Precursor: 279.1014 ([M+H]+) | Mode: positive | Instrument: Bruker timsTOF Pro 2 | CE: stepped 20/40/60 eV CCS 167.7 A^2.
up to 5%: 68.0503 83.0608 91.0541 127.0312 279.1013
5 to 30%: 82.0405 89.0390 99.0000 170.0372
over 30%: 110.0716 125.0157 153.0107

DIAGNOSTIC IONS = 125.0157 = chlorobenzyl
FORMULA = C13H15ClN4O
RDBE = 8
NAME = 5-chloro-2-methyl-N-[2-(4H-1,2,4-triazol-3-yl)propan-2-yl]benzamide
SMILES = Cc1ccc(Cl)cc1C(=O)NC(C)(C)c1nnc[nH]1
